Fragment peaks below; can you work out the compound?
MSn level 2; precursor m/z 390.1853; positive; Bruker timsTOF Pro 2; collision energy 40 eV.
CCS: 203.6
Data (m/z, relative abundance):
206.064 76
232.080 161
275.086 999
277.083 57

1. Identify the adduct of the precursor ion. [M+H]+
2. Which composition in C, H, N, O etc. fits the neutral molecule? C20H27N3O3S
3. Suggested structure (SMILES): COc1ccc(-c2nc(C)c(C(C)NC(=O)N3CCC(C)(O)CC3)s2)cc1
